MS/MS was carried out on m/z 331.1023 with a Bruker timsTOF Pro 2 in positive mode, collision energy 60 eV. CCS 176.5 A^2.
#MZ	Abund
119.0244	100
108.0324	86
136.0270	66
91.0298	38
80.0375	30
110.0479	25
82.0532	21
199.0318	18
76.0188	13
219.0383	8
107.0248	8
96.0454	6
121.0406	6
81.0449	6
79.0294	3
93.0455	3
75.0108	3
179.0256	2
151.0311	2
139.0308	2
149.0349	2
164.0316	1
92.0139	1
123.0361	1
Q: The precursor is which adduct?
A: [M+H]+
Q: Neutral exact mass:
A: 330.0940
Q: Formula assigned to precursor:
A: C13H14F3N4O3+
Q: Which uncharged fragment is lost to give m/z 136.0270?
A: C7H10F3N2O
Q: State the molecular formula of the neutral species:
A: C13H13F3N4O3
Q: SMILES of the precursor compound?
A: Cc1cc(CNC(=O)Nc2ccc(OCC(F)(F)F)nc2)on1
